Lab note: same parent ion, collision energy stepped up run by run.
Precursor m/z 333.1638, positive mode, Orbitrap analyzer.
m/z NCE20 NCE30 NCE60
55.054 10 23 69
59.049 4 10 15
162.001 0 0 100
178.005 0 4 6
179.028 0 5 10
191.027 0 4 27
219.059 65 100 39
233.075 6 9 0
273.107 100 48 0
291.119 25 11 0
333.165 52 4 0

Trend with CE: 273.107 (C15H17N2OS+) dominant early, 162.001 (C8H4NOS+) dominant late.
{"adduct": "[M+H]+", "fragments": "291.119 C15H19N2O2S+, 273.107 C15H17N2OS+, 219.059 C11H11N2OS+, 191.027 C9H7N2OS+, 162.001 C8H4NOS+, 59.049 C3H7O+, 55.054 C4H7+", "formula": "C18H24N2O2S", "smiles": "CC(C)(C)C1CCc2c(sc(NC(=O)C3CCCO3)c2C#N)C1"}
